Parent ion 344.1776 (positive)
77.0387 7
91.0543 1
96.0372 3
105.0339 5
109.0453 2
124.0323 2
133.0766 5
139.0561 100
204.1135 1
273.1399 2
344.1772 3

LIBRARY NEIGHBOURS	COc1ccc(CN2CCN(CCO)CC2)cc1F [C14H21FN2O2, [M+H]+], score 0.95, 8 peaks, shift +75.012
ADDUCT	[M+H]+
FORMULA	C19H22FN3O2
PRECURSOR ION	C19H23FN3O2+
NAME	N-ethyl-6-{[(3-fluoro-4-methoxyphenyl)methyl]amino}-2,3-dihydro-1H-indole-1-carboxamide
SMILES	CCNC(=O)N1CCc2ccc(NCc3ccc(OC)c(F)c3)cc21
INSTRUMENT	Bruker timsTOF Pro 2
COLLISION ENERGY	20/40/60 eV combined
CCS	183.2
